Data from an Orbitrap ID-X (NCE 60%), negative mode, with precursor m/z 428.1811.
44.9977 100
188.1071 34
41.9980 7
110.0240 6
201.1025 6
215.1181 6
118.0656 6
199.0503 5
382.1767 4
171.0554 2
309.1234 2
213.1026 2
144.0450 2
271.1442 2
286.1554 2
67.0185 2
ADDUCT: [M+HCOO]-
FORMULA: C21H25N3O4
FRAGMENTS: 188.1071 C12H14NO-; 110.0240 C5H4NO2-; 41.9980 CNO-
DIAGNOSTIC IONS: 41.9980 = cyanate
RDBE: 11
GROUPS: amide; benzene ring; furan
SMILES: CCCC(=O)Nc1ccc2c(c1)CN(C(=O)c1ccco1)C(C(=O)N(C)C)C2
NAME: 7-BUTANAMIDO-2-(FURAN-2-CARBONYL)-N,N-DIMETHYL-1,2,3,4-TETRAHYDROISOQUINOLINE-3-CARBOXAMIDE
